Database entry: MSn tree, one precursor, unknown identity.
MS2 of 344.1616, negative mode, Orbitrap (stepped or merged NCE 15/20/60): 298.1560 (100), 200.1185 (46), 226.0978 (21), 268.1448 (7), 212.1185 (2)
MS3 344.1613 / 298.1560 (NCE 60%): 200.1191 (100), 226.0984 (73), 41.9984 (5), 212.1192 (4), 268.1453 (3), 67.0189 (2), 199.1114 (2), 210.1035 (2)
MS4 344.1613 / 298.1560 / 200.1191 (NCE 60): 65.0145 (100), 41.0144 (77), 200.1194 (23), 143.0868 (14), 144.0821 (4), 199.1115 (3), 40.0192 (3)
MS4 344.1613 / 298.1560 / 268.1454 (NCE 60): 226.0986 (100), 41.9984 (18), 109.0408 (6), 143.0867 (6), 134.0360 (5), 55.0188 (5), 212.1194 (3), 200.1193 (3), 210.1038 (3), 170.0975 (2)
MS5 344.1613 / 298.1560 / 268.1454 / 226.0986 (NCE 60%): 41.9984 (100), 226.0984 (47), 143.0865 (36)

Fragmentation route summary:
C18H22N3O4-, minus CH2O2 gives C17H20N3O2-, minus C5H6O2 gives C12H14N3-
C18H22N3O4-, minus CH2O2 gives C17H20N3O2-, minus CH2O gives C16H18N3O-, minus C3H6 gives C13H12N3O-
How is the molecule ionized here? [M+HCOO]-. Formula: C17H21N3O2. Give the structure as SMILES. Cc1cc(C)c(-c2cc(NC(=O)C3CCOC3)n[nH]2)cc1C. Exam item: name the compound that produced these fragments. N-[3-(2,4,5-trimethylphenyl)-1H-pyrazol-5-yl]oxolane-3-carboxamide.
